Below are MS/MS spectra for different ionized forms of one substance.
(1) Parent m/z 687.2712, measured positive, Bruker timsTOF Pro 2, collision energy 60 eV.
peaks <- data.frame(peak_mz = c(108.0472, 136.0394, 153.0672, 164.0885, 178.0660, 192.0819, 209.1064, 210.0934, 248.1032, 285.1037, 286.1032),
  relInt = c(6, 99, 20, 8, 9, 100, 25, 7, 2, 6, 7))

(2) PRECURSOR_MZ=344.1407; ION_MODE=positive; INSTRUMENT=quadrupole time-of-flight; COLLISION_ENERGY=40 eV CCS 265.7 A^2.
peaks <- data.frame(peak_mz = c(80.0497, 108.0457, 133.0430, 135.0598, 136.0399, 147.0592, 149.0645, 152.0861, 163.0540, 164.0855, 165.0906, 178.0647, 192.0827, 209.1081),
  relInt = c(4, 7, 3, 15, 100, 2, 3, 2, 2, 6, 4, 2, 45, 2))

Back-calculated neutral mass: 343.1320 from 687.2712 as [2M+H]+, 343.1334 from 344.1407 as [M+H]+.
Question: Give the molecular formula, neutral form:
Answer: C18H18FN3O3
Question: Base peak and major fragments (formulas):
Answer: from the [2M+H]+ precursor, 285.1037 C16H14FN2O2+; 209.1064 C14H13N2+; 192.0819 C11H11FNO+; 178.0660 C10H9FNO+; 136.0394 C7H6NO2+
Question: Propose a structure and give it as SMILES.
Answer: Cc1ccc(C(=O)NC2CC(=O)N(C)C2c2ccc(F)cc2)c(=O)[nH]1
